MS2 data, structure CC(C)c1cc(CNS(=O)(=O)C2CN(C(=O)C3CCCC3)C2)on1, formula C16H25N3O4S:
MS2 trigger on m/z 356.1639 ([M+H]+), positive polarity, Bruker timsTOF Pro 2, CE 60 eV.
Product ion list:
M, 5–30 %: 67.0541 [C5H7+], 80.0496 [C5H6N+], 81.0571 [C5H7N+], 96.0814 [C6H10N+], 112.0753 [C6H10NO+], 141.1031 [C7H13N2O+]
S, > 30 %: 69.0699 [C5H9+], 124.0758 [C7H10NO+]
